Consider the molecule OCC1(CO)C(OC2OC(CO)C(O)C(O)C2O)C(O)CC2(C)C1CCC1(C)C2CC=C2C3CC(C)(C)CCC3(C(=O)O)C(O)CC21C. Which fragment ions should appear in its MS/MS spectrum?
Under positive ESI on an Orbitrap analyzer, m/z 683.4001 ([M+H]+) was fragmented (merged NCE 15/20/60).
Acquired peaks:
{"data": [[95.085,37,"C7H11+"],[119.085,36,"C9H11+"],[145.101,23,"C11H13+"],[187.148,21,"C14H19+"],[455.315,49,"C29H43O4+"],[485.326,100,"C30H45O5+"],[503.336,73,"C30H47O6+"],[521.347,38,"C30H49O7+"]]}
